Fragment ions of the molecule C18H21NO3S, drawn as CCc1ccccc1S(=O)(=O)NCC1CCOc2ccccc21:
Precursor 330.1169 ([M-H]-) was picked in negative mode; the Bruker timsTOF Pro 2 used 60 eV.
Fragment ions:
133.066 (100, C9H9O-), 78.973 (39, HNO2S-), 184.043 (37, C8H10NO2S-), 169.033 (24, C8H9O2S-), 79.981 (20, H2NO2S-), 106.043 (19, C7H6O-), 117.035 (13, C8H5O-), 105.071 (10, C8H9-)
